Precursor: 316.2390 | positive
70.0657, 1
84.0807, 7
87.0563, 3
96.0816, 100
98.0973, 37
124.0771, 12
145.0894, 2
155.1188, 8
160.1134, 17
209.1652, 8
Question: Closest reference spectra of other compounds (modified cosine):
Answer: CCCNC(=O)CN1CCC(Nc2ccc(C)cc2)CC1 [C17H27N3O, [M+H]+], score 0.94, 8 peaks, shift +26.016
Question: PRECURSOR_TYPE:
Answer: [M+H]+
Question: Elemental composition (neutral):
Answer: C19H29N3O
Question: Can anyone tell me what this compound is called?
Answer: N-cyclopentyl-2-{4-[(4-methylphenyl)amino]piperidin-1-yl}acetamide
Question: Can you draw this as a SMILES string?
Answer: Cc1ccc(NC2CCN(CC(=O)NC3CCCC3)CC2)cc1
Question: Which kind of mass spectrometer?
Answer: Bruker timsTOF Pro 2
Question: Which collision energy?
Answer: 40 eV
Question: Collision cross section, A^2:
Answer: 187.1
